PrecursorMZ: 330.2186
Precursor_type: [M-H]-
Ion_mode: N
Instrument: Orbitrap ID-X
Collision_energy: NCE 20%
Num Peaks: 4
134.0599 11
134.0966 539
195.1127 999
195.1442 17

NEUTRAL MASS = 331.2260
CANDIDATE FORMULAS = C19H29N3O2 (-0.3 ppm), C9H27F2N9O2 (+0.9 ppm), C12H29N9S (-2.4 ppm), C12H26FN9O (+4.4 ppm); 7 CHNOPSFCl formulas within 5 ppm
FORMULA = C19H29N3O2
SMILES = O=C(CCC(=O)NCCN1CCCC1)Nc1ccc(C(C)C)cc1
